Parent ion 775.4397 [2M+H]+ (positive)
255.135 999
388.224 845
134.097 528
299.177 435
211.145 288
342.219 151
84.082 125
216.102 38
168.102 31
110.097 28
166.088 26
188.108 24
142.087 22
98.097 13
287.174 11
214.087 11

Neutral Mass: 387.2158
Formula: C21H29N3O4
Diagnostic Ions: 84.082 = tetrahydropyridinium (piperidine type)
Groups: carboxylic acid, amide, lactam, tertiary amine, benzene ring, piperidine
Smiles: Cc1cccc(N2CC(C(=O)N3CCC(N(C)CC(=O)O)CC3)CC2=O)c1C
Instrument: Bruker timsTOF Pro 2
Collision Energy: 60 eV
Ccs: 277.1
